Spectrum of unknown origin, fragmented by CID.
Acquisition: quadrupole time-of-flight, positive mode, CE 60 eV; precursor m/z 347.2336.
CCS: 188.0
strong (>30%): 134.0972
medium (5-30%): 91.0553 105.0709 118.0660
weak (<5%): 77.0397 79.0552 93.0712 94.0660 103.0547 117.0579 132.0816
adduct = [M+H]+
neutral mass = 346.2256
fragments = 134.0972 C9H12N+, 118.0660 C8H8N+, 91.0553 C7H7+
diagnostic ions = 91.0553 = benzyl/tropylium; 77.0397 = phenyl
formula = C20H30N2O3
rdbe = 7
groups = amide; tertiary amine; benzene ring
name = 2-(dimethylamino)-N-{3-ethoxy-7-oxaspiro[3.5]nonan-1-yl}-2-phenylacetamide
smiles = CCOC1CC(NC(=O)C(c2ccccc2)N(C)C)C12CCOCC2
